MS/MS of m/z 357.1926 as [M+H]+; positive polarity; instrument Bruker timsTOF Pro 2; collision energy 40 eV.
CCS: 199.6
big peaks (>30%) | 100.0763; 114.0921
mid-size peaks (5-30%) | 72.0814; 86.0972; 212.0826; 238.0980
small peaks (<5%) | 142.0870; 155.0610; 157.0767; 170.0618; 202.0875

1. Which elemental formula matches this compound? C19H24N4O3
2. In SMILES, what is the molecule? c1(C2CN(C)CC(C)O2)nnc(-c2cc3ccccc3n2CCOC)o1
